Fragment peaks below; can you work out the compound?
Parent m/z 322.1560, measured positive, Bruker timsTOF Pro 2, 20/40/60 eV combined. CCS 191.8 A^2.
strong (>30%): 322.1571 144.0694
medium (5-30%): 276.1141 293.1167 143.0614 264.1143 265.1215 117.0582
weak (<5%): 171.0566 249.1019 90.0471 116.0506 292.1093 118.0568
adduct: [M+H]+
formula: C19H19N3O2
groups: amide; benzene ring; imidazole
smiles: CCOc1cc(C)ccc1NC(=O)c1cccc(-n2ccnc2)c1
name: N-(2-ethoxy-4-methylphenyl)-3-(1H-imidazol-1-yl)benzamide
